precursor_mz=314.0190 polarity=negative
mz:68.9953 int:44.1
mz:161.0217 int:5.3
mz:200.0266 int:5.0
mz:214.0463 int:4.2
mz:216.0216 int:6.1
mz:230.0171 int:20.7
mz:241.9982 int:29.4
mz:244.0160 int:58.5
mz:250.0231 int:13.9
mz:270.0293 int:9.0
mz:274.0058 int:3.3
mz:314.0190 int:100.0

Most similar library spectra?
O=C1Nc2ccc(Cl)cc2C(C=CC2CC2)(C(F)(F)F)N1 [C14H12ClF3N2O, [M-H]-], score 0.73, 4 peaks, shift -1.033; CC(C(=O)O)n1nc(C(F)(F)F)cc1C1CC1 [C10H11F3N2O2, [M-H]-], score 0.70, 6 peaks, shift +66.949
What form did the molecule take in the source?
[M-H]-
Formula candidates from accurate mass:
C10H2FN9O3 (-0.6 ppm), C10H10N3O7P (+2.0 ppm), C14H9ClF3NO2 (-3.5 ppm); 44 CHNOPSFCl formulas within 5 ppm
What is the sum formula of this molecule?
C14H9ClF3NO2
Peak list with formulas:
244.0160 C13H7ClNO2-, 241.9982 C11H4ClF3N-, 68.9953 CF3-
Proposed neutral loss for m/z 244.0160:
CHF3
Enter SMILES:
FC(F)(F)C1(C#CC2CC2)OC(=O)Nc2ccc(Cl)cc21
Compound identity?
efavirenz
Instrument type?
Orbitrap ID-X
CE:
NCE 20
